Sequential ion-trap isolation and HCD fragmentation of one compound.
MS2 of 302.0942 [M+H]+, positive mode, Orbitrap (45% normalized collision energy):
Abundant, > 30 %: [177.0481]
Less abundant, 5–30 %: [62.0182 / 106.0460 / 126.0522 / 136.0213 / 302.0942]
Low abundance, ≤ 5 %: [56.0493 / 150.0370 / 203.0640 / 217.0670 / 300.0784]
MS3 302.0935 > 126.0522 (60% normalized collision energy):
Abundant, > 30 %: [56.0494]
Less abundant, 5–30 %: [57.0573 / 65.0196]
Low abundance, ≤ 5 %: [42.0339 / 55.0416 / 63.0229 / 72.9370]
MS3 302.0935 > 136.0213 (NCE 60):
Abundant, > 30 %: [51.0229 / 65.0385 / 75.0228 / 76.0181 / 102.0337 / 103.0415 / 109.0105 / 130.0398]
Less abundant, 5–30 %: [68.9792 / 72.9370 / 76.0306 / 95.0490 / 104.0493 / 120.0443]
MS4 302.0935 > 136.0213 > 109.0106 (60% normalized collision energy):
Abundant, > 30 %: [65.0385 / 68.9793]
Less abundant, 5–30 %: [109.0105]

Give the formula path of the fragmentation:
C13H15F3N3S+ -(C9H8N2S)-> C4H7F3N+
C13H15F3N3S+ -(C6H9F3N2)-> C7H6NS+ -(CHN)-> C6H5S+
1. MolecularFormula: C13H14F3N3S
2. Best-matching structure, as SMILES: FC(F)(F)CN1CCN(c2nsc3ccccc23)CC1
